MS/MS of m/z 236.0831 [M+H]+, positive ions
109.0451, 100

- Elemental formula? C11H10FN3O2
- Which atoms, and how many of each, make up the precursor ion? C11H11FN3O2+
- Best-matching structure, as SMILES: Cc1c(C(=O)O)nnn1Cc1ccc(F)cc1
- MS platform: Orbitrap ID-X
- Energy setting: 30% (normalized)
